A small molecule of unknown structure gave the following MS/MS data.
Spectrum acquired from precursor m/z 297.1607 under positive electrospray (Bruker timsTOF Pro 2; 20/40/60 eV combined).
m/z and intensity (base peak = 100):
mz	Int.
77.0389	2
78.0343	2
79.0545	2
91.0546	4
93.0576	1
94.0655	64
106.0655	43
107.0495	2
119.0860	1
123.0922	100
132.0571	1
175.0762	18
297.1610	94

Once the [M+H]+ adduct is accounted for, M = 297.1607 - 1.0073 = 296.1534 Da.
The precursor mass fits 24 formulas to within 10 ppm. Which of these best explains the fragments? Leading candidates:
C15H21FN2O3 -0.7 ppm, 99%
C11H20N8S +0.9 ppm, 91%
C18H20N2O2 +3.2 ppm, 99%
C15H24N2O2S -8.2 ppm, 99%
C11H17FN8O +8.4 ppm, 92%
Tie-break: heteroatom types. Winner C18H20N2O2 (+3.2 ppm, RDBE 10); runner-up C15H21FN2O3 needs more element kinds.
My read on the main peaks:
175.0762 C11H11O2+, loss of C7H10N2
123.0922 C7H11N2+, loss of C11H10O2
106.0655 C7H8N+, loss of C11H13NO2
94.0655 C6H8N+, loss of C12H13NO2
91.0546 C7H7+, loss of C11H14N2O2; benzyl/tropylium
Which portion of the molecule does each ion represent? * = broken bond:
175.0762 *C(=O)c1ccc2c(c1O)CCCC2
123.0922 *NCc1ccncc1C
106.0655 *Cc1ccncc1C
94.0655 *c1ccncc1C
Taken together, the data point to Cc1cnccc1CNC(=O)c1ccc2c(c1O)CCCC2 (C18H20N2O2).
